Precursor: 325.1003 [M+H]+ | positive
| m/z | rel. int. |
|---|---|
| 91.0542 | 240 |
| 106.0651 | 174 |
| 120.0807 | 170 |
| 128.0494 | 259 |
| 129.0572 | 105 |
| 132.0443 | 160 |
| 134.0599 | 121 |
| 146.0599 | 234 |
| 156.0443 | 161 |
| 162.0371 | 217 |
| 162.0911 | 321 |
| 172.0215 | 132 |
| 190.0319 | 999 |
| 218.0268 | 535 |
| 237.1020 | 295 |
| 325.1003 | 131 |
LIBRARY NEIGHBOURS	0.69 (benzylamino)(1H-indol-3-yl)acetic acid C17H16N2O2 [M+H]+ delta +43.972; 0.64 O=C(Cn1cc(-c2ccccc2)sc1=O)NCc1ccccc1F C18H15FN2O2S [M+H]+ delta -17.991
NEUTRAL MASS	324.0932
CANDIDATE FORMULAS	C10H12N8O5 (-0.1 ppm), C18H16N2O2S (-0.7 ppm), C15H14F2N2O4 (+2.7 ppm), C12H22Cl2N4S (-3.7 ppm); 36 CHNOPSFCl formulas within 5 ppm
FORMULA	C18H16N2O2S
SMILES	Cc1ccc(N2C(=O)CCSC23C(=O)Nc2ccccc23)cc1
INSTRUMENT	Orbitrap ID-X, MSn scans merged into one pseudo-MS2
COLLISION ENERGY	stepped or merged NCE 20/30/40/60
